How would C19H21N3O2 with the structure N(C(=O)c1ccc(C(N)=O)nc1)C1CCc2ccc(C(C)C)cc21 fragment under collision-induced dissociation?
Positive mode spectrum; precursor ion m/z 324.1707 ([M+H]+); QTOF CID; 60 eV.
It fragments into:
- high (30-100%): 78.0348 [C5H4N+] / 115.0550 [C9H7+] / 117.0704 [C9H9+] / 121.0402 [C6H5N2O+] / 128.0627 [C10H8+] / 129.0701 [C10H9+] / 143.0864 [C11H11+]
- mid (5-30%): 123.0559 [C6H7N2O+]
